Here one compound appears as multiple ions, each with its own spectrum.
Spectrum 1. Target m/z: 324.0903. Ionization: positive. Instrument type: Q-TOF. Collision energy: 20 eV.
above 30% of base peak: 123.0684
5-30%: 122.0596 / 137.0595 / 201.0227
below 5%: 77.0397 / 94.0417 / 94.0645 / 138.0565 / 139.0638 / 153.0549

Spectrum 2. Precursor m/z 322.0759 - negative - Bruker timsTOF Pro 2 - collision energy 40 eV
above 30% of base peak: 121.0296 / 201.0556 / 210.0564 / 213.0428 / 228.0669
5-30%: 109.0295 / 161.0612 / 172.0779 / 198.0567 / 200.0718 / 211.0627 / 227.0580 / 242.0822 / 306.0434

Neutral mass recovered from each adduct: 323.0830 from 324.0903 as [M+H]+; 323.0832 from 322.0759 as [M-H]-.
{"formula": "C15H17NO5S", "fragments": "from the [M-H]- precursor, 306.0434 C14H12NO5S-; 121.0296 C7H5O2-", "smiles": "COc1ccc(S(=O)(=O)Nc2ccc(C)c(O)c2)cc1OC", "name": "N-(3-hydroxy-4-methylphenyl)-3,4-dimethoxybenzene-1-sulfonamide"}
